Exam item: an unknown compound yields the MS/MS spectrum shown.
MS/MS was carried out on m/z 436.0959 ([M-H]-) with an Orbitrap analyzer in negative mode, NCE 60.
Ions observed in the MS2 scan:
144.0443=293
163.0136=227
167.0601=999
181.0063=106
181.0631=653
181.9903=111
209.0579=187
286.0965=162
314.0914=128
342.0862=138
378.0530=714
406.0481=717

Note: [M-H]- assumed; M = 436.0959 + 1.0073 = 437.1032 Da.
Exam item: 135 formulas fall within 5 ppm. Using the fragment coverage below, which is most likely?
C17H19F4N3O4S -0.1 ppm, 84%
C15H16FN9O4S +0.4 ppm, 84%
C16H20N7O4PS -0.8 ppm, 84%
C17H20ClN7O3S -1.2 ppm, 84%
C22H19N3O5S -3.1 ppm, 100%
Best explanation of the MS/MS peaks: C22H19N3O5S (-3.1 ppm, RDBE 15).
Diagnostic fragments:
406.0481 C20H12N3O5S-, loss of C2H6
181.0063 C7H5N2O2S-, loss of C15H13NO3
Which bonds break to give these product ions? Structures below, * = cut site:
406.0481 *Oc1cc(NC2=NS(=O)(=O)c3ccccc32)c(O*)cc1NC(=O)c1ccccc1
181.0063 *NC1=NS(=O)(=O)c2ccccc21
What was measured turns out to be C(=O)(Nc1cc(OC)c(NC2=NS(=O)(=O)c3ccccc32)cc1OC)c1ccccc1, i.e. C22H19N3O5S.
